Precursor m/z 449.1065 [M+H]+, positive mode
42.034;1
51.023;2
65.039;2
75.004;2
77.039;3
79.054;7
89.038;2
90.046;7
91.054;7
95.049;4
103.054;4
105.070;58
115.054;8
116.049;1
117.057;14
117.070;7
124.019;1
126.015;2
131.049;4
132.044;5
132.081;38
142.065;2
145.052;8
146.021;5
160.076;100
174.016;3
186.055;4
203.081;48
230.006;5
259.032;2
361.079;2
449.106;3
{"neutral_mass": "448.0995", "formula": "C20H15F3N4O5", "fragments": "203.081 C11H11N2O2+; 160.076 C10H10NO+; 132.081 C9H10N+; 115.054 C9H7+; 105.070 C8H9+", "smiles": "CC1(c2ccc(CNC(=O)c3cc4c(C(F)(F)F)cc(=O)[nH]c4o3)cc2)NC(=O)NC1=O", "instrument": "Orbitrap ID-X, MSn scans merged into one pseudo-MS2", "collision_energy": "merged NCE 20/30/40/60"}
